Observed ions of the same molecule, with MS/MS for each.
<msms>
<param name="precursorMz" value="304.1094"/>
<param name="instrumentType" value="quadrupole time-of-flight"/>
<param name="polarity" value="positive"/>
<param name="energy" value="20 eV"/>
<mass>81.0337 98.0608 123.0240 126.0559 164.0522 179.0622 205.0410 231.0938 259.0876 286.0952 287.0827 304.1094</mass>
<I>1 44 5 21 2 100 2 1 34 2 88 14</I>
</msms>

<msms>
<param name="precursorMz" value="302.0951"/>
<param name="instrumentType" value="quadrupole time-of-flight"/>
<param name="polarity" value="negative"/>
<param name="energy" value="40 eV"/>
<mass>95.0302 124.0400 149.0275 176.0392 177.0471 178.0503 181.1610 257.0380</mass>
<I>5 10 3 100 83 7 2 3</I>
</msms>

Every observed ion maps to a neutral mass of 303.1021 from 304.1094 as [M+H]+, 303.1024 from 302.0951 as [M-H]-.
Question: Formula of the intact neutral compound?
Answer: C15H14FN3O3
Question: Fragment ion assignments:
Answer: from the [M-H]- precursor, 257.0380 C13H6FN2O3-; 177.0471 C9H6FN2O-; 176.0392 C9H5FN2O-; 124.0400 C6H6NO2-; 95.0302 C6H4F-
Question: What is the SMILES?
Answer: NC(=O)C1CCC1C(=O)Nc1cc(-c2ccc(F)cc2)on1
